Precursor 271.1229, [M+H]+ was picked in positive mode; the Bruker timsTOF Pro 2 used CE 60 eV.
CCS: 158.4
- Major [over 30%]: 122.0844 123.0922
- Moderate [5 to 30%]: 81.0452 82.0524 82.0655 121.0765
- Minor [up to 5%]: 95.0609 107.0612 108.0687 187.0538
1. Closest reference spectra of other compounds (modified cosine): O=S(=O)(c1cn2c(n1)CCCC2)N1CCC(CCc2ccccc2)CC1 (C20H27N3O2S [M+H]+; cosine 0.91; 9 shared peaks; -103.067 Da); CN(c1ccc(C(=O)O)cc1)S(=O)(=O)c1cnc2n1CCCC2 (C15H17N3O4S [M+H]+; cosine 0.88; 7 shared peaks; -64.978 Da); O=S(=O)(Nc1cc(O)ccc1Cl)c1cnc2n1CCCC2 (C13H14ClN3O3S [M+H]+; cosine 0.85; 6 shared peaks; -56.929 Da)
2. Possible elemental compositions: C11H18N4O2S (+2.1 ppm), C6H13F3N8O (-3.0 ppm), C10H20ClFN2O3 (+3.6 ppm), C9H20FN2O4P (+4.3 ppm), C13H19ClN2O2 (+7.8 ppm); 21 CHNOPSFCl formulas within 10 ppm
3. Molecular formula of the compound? C11H18N4O2S
4. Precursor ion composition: C11H19N4O2S+
5. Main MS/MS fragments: 123.0922 C7H11N2+; 122.0844 C7H10N2+; 121.0765 C7H9N2+; 82.0524 C4H6N2+; 81.0452 C4H5N2+
6. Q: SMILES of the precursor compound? NC1CCN(S(=O)(=O)c2cn3c(n2)CCCC3)C1
